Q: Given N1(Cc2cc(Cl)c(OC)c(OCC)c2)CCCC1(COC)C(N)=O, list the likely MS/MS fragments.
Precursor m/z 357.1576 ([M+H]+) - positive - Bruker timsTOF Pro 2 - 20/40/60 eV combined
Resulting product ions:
# 30-100%
199.053	171.022 [C8H8ClO2+]
# 5-30%
155.998 [C7H5ClO2+]	128.003 [C6H5ClO+]
# 0-5%
121.029 [C7H5O2+]	357.158 [C17H26ClN2O4+]
Collision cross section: 187.1
